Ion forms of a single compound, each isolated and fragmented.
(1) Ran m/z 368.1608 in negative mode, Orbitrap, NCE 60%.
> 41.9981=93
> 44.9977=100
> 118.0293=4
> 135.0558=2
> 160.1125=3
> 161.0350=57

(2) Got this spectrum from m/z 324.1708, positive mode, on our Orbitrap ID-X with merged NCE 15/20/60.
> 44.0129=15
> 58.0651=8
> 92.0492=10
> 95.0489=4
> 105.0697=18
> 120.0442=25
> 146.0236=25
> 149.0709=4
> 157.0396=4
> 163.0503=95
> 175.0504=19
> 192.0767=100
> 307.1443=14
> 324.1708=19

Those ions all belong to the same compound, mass 323.1626 from 368.1608 as [M+HCOO]-; 323.1635 from 324.1708 as [M+H]+.
1. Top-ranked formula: C19H21N3O2
2. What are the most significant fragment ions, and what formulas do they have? from the [M+HCOO]- precursor, 161.0350 C8H5N2O2-; 118.0293 C7H4NO-; 41.9981 CNO-
3. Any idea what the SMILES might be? CC1(C)CN(C(=O)Nc2cccc(C(N)=O)c2)C1c1ccccc1
